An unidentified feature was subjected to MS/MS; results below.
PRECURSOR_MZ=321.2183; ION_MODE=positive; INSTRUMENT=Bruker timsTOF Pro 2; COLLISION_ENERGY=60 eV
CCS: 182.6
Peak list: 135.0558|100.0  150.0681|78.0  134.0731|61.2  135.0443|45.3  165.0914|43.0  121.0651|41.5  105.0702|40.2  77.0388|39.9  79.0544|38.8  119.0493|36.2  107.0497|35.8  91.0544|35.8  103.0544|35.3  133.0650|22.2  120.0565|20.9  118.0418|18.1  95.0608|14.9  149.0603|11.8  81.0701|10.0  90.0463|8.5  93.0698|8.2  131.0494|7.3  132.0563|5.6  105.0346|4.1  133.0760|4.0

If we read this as [M+H]+, the neutral should be 321.2183 - 1.0073 = 320.2110 Da.
How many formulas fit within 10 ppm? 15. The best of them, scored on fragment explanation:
C18H28N2O3 +3.2 ppm, 96%
C16H25FN6 -4.5 ppm, 34%
C13H29ClN6O +5.9 ppm, 35%
C23H28O -9.3 ppm, 57%
The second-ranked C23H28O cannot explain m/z 150.0681, whereas C18H28N2O3 assigns it as C9H10O2+.
Given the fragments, C18H28N2O3 is the most plausible formula (+3.2 ppm; RDBE 6).
Key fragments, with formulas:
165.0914 C10H13O2+, loss of C8H16N2O
150.0681 C9H10O2+, loss of C9H19N2O
135.0443 C8H7O2+, loss of C10H22N2O
134.0731 C9H10O+, loss of C9H19N2O2
121.0651 C8H9O+, loss of C10H20N2O2
Candidate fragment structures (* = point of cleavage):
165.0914 *C(C)c1ccc(OC)c(OC)c1
135.0443 *c1ccc(OC)c(OC)c1
So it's COc1ccc(C(C)NC(=O)C2CCN(C)C(C)C2)cc1OC, which fits C18H28N2O3.
